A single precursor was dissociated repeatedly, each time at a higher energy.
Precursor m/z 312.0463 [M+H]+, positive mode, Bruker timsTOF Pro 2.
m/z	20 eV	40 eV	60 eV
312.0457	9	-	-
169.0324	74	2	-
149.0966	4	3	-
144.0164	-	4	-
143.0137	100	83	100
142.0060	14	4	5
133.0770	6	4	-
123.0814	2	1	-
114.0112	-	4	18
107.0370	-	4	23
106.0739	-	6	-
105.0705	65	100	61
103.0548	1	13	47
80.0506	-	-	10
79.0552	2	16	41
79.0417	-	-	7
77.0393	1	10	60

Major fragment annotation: 169.0324 C8H9O2S+, 142.0060 C6H5ClNO+, 114.0112 C5H5ClN+, 107.0370 C6H5NO+, 105.0705 C8H9+, 103.0548 C8H7+, 80.0506 C5H6N+, 77.0393 C6H5+. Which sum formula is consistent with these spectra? C14H14ClNO3S. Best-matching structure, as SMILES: Cc1ccc(S(=O)(=O)Nc2c(O)cccc2Cl)cc1C.
